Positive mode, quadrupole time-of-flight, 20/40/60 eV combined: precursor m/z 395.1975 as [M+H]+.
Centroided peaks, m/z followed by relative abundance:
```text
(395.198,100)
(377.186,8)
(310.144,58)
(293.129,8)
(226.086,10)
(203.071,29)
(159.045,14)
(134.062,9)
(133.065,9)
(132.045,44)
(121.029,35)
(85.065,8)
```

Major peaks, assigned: 310.144 C19H20NO3+; 226.086 C14H12NO2+; 203.071 C12H11O3+; 159.045 C10H7O2+; 134.062 C8H8NO+; 133.065 C9H9O+; 132.045 C8H6NO+; 121.029 C7H5O2+
Formula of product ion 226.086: C14H12NO2+
Single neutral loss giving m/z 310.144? C4H7NO
Suggest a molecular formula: C23H26N2O4
Total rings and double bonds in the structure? 12
Structural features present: amide, lactam, benzene ring
Any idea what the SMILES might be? O=C(Nc1cccc(CN2CCCC2=O)c1)c1ccc(OCC2CCCO2)cc1
Compound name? 4-[(oxolan-2-yl)methoxy]-N-{3-[(2-oxopyrrolidin-1-yl)methyl]phenyl}benzamide
